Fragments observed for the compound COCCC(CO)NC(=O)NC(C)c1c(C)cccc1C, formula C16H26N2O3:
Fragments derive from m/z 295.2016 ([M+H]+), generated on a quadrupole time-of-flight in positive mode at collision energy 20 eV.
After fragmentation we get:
**>30%** 120.103
**5-30%** 70.066,74.061,102.092,133.102
**<5%** 88.077,131.083,145.098
CCS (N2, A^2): 166.0
